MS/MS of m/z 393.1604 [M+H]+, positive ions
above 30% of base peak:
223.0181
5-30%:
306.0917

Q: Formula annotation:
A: C18H24N4O4S
Q: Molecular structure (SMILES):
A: c1ccn2c(S(C)(=O)=O)nc(C(=O)N3CCCCC3CC(=O)NCC)c2c1
Q: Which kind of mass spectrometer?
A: Bruker timsTOF Pro 2
Q: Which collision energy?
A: 40 eV
Q: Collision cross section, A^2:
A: 193.4
